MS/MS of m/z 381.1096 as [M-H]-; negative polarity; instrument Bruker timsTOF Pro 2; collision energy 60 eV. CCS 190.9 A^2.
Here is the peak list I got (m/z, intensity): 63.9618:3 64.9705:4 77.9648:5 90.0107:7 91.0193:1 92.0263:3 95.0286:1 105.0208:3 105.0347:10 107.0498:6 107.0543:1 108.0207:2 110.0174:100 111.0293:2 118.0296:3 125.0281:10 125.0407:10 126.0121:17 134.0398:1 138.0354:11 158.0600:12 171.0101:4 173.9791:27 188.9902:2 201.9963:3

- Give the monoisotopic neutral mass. 382.1163
- Give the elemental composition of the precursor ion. C18H19F2N2O3S-
- Determine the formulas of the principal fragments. 173.9791 C6H3FO3S-, 125.0407 C7H6FO-, 110.0174 C6H3FO-, 105.0347 C7H5O-, 90.0107 C6H2O-
- Calculated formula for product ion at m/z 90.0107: C6H2O-
- Which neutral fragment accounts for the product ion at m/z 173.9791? C12H16FN2
- Empirical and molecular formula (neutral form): C18H20F2N2O3S
- Equivalents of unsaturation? 9
- What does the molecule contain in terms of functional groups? methoxy; aniline nitrogen; sulfonamide; benzene ring; pyrrolidine; aryl fluoride
- Annotated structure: COc1ccc(S(=O)(=O)NCC2CCN(c3ccc(F)cc3)C2)c(F)c1
